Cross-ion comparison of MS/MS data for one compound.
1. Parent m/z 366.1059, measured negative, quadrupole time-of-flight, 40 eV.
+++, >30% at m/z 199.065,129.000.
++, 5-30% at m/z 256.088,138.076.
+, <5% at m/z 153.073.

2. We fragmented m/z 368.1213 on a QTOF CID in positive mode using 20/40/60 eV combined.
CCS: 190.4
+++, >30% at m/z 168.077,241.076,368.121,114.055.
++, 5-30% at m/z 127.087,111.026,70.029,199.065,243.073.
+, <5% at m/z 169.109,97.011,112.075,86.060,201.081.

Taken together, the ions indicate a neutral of 367.1132 from 366.1059 as [M-H]-; 367.1140 from 368.1213 as [M+H]+.
Q: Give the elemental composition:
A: C15H21N5O2S2
Q: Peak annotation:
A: from the [M-H]- precursor, 256.088 C9H14N5O2S-; 199.065 C7H11N4OS-
Q: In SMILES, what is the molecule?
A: Cn1c(SCC(=O)NCCc2cccs2)nnc1N1CCOCC1
